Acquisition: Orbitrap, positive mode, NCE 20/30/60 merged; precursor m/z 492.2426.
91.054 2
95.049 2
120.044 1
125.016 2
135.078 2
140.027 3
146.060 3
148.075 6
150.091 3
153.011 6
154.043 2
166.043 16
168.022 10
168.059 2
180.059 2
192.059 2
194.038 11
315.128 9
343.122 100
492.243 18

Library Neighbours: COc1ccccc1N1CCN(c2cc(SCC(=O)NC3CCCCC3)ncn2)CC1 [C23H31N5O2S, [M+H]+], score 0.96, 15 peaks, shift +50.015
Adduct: [M+H]+
Formula: C27H33N5O2S
Smiles: c1(SCC(=O)NC(C)CCc2ccccc2)cc(N2CCN(c3ccccc3OC)CC2)ncn1
Name: 2-({6-[4-(2-METHOXYPHENYL)PIPERAZIN-1-YL]PYRIMIDIN-4-YL}SULFANYL)-N-(4-PHENYLBUTAN-2-YL)ACETAMIDE
